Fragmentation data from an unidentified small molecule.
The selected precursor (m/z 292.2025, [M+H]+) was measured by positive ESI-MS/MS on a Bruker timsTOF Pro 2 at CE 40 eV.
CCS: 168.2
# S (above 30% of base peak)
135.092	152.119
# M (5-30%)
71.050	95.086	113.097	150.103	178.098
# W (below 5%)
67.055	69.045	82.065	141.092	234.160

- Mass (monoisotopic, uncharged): 291.1947
- Deduce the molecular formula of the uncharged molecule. C16H25N3O2
- Functional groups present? amide; piperidine; imidazole
- Structure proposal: CCC1OCCCC1C(=O)N1CCC(c2ncc[nH]2)CC1
